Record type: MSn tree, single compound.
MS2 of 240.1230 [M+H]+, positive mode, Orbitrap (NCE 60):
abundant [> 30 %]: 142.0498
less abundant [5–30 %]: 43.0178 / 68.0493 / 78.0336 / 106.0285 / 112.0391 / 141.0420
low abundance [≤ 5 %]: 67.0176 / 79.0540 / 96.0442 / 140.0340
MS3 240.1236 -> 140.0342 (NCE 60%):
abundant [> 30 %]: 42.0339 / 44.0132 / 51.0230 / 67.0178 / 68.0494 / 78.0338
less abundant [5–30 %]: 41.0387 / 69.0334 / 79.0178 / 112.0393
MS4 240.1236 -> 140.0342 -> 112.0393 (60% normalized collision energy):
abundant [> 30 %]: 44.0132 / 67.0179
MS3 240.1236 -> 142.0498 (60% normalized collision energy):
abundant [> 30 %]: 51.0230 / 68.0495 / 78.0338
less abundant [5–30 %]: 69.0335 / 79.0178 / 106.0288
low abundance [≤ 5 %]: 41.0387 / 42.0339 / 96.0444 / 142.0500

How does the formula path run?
C12H18NO4+ -(C6H12O)-> C6H6NO3+ -(CO)-> C5H6NO2+
C12H18NO4+ -(C6H10O)-> C6H8NO3+
Elemental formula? C12H17NO4. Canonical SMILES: Cc1cc2c(c(=O)[nH]1)OC(C(O)CC(C)C)O2. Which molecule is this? Dihydroisoflavipucine. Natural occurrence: Aspergillus terreus.
